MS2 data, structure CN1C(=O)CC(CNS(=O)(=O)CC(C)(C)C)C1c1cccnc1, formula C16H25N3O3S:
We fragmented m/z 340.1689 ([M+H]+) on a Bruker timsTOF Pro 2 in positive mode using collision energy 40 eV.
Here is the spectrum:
strong (>30%): 177.1024 [C10H13N2O+] 175.0869 [C10H11N2O+] 146.0602 [C9H8NO+] 135.0921 [C8H11N2+]
medium (5-30%): 340.1682 [C16H26N3O3S+] 206.1291 [C11H16N3O+] 189.1026 [C11H13N2O+] 132.0810 [C9H10N+] 130.0656 [C9H8N+] 123.0921 [C7H11N2+] 118.0653 [C8H8N+] 92.0498 [C6H6N+]
